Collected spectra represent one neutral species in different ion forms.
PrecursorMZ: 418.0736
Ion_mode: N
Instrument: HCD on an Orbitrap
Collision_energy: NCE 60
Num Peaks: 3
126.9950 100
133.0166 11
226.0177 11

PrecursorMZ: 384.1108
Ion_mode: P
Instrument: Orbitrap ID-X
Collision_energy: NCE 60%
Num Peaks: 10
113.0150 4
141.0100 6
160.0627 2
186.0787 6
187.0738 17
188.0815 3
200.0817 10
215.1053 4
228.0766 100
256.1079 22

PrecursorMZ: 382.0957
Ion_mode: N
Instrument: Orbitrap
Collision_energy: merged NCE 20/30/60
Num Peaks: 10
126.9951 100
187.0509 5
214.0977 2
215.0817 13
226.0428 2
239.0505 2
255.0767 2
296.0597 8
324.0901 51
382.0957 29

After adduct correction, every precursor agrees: 383.1042 from 418.0736 as [M+Cl]-; 383.1035 from 384.1108 as [M+H]+; 383.1030 from 382.0957 as [M-H]-.
1. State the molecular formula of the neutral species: C20H18ClN3O3
2. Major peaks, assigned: from the [M-H]- precursor, 324.0901 C18H15ClN3O-; 126.9951 C6H4ClO-
3. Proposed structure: CCOc1ccc(-c2cccc(NC(=O)COc3ccc(Cl)cc3)c2)nn1
